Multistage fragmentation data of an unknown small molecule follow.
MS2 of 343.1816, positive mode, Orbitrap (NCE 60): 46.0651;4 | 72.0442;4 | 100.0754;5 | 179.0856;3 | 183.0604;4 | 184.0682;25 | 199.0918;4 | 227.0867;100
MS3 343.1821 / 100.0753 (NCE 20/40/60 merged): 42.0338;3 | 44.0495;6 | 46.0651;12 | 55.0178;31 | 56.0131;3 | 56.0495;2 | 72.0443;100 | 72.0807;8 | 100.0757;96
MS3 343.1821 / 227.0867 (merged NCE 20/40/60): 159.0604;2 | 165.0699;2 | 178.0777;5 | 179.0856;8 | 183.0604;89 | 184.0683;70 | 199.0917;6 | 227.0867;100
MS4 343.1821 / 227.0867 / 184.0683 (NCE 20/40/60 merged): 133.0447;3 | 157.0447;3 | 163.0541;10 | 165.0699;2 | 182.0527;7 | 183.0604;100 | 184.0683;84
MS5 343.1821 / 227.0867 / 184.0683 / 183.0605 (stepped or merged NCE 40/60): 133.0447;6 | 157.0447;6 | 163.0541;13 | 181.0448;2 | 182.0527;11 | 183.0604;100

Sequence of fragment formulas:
C20H24FN2O2+, minus C15H14FNO gives C5H10NO+
C20H24FN2O2+, minus C5H12N2O gives C15H12FO+, minus C2H3O gives C13H9F+, minus H gives C13H8F+
1. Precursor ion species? [M+H]+
2. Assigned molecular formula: C20H23FN2O2
3. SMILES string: O=C(NCCC(=O)N(C)C)c1ccc(-c2ccc(C)c(C)c2)cc1F
